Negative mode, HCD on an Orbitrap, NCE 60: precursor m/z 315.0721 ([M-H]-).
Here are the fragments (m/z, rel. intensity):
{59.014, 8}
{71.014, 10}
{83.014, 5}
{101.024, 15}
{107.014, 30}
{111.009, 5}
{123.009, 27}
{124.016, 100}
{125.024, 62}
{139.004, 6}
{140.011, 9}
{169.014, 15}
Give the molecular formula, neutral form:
C13H16O9
List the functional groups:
ester, phenol, alcohol, benzene ring
Exam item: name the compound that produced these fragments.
Ginnalin C
Can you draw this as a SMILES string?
O=C(OC1COC(CO)C(O)C1O)c1cc(O)c(O)c(O)c1
Exam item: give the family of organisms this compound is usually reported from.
Sapindaceae
